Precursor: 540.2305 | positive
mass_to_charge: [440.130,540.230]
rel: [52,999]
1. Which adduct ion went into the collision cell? [M+H]+
2. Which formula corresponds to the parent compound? C27H34ClN7OS
3. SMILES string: Cc1sc2c(c1C)C(c1ccc(Cl)cc1)=NC(CC(=O)NCCCN1CCN(C)CC1)c1nnc(C)n1-2
4. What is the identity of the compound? JQ-35, (S)-
5. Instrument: Orbitrap ID-X
6. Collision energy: NCE 20%
